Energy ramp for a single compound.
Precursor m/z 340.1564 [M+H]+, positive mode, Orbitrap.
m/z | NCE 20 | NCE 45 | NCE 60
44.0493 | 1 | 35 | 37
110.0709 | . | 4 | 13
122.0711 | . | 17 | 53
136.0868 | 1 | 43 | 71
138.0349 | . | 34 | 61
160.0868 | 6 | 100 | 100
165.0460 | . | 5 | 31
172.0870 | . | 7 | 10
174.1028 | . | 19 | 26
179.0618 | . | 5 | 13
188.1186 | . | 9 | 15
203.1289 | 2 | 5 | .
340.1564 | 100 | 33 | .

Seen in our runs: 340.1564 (C18H19FN5O+) tops the low-energy scan, 160.0868 (C9H10N3+) tops the high-energy scan.
Fragments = 188.1186 C11H14N3+, 179.0618 C9H8FN2O+, 174.1028 C10H12N3+, 165.0460 C8H6FN2O+, 160.0868 C9H10N3+, 138.0349 C7H5FNO+, 136.0868 C7H10N3+, 122.0711 C6H8N3+
Formula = C18H18FN5O
Smiles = Cc1ccnc(N2CC3CN(c4nc5ccc(F)cc5o4)CC3C2)n1
